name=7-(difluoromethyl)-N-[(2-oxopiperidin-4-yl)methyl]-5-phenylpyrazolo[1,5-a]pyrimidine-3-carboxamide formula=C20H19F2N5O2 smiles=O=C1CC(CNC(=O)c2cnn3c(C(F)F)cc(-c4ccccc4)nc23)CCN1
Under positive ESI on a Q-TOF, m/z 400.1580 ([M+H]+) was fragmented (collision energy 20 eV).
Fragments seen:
MZ	intensity %	Annotation
272.064	100	C14H8F2N3O+
382.148	17	C20H18F2N5O+
400.158	57	C20H20F2N5O2+
